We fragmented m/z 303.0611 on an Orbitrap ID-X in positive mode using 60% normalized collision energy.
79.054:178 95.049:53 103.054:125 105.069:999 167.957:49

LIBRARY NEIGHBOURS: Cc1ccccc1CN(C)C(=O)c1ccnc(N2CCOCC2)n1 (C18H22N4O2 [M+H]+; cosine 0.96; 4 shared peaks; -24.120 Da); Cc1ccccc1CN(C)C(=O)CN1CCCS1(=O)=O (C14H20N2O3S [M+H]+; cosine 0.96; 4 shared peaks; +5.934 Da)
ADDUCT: [M+H]+
FORMULA: C15H14N2OS2
FRAGMENTS: 105.069 C8H9+, 103.054 C8H7+, 79.054 C6H7+
NAME: 3-methyl-2-[(2-phenylethyl)sulfanyl]-3H,4H-thieno[3,2-d]pyrimidin-4-one
SMILES: Cn1c(SCCc2ccccc2)nc2ccsc2c1=O
